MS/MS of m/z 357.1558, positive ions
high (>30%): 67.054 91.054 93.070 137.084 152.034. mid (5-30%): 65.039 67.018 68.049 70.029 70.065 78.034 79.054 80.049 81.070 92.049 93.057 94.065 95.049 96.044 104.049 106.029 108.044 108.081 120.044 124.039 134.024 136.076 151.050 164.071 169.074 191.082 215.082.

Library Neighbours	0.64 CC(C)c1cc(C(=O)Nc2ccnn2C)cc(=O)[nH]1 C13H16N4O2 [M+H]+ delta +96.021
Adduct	[M+H]+
Formula	C18H20N4O4
Precursor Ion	C18H21N4O4+
Fragments	137.084 C8H11NO+, 136.076 C8H10NO+, 134.024 C7H4NO2+, 124.039 C6H6NO2+, 108.081 C7H10N+, 95.049 C6H7O+, 70.065 C4H8N+, 67.054 C5H7+
Rdbe	11
Smiles	CC(C)c1cc(C(=O)N2CC3CC2C3c2ocnc2C(N)=O)cc(=O)[nH]1
Instrument	Orbitrap ID-X
Collision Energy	NCE 60%
